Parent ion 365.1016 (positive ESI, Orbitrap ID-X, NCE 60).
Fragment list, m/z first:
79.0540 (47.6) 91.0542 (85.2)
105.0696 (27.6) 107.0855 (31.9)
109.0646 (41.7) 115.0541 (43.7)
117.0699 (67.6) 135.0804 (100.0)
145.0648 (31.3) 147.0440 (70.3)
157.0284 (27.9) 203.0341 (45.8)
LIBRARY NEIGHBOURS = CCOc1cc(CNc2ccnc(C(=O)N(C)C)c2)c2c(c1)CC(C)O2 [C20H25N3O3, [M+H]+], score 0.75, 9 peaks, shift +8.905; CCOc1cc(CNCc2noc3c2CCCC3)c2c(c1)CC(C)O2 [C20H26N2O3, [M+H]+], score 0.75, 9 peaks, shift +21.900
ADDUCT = [M+H-H2O]+
FORMULA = C21H18O7
FRAGMENTS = 203.0341 C11H7O4+; 147.0440 C9H7O2+; 135.0804 C9H11O+; 117.0699 C9H9+; 109.0646 C7H9O+; 107.0855 C8H11+; 91.0542 C7H7+; 79.0540 C6H7+
CLASS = Phenylpropanoids and polyketides > Coumarins and derivatives > Furanocoumarins
NAME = 2',3'-Epoxyindicolactone
SMILES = CC1=CC(CC2(C)OC2COc2c3occc3cc3ccc(=O)oc23)OC1=O
